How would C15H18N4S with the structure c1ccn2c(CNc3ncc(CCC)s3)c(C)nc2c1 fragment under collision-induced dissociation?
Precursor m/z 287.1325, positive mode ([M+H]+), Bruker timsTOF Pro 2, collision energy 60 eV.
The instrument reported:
```
145.0763/100 C9H9N2+
131.0607/26 C8H7N2+
78.0343/16
104.0501/4
105.0491/4
144.0685/4 C9H8N2+
119.0612/3 C7H7N2+
117.0579/2
```
CCS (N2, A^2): 169.9
